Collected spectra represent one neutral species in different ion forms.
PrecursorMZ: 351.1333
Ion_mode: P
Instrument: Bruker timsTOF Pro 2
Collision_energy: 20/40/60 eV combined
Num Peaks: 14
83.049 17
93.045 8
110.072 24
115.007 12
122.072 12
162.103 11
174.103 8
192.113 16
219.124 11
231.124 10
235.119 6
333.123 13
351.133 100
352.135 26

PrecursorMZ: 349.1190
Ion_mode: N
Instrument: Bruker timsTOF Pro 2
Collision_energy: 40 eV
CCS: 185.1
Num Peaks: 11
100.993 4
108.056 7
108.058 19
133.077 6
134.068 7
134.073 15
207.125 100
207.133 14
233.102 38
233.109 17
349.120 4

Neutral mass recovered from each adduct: 350.1260 from 351.1333 as [M+H]+; 350.1263 from 349.1190 as [M-H]-.
1. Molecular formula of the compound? C15H19ClN6O2
2. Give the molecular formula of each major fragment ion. from the [M-H]- precursor, 207.125 C10H15N4O-; 134.073 C7H8N3-; 133.077 C8H9N2-; 108.056 C5H6N3-; 100.993 C3H2ClN2-
3. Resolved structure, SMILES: Cc1nccc(NC2COCCC2NC(=O)Cn2cc(Cl)cn2)n1
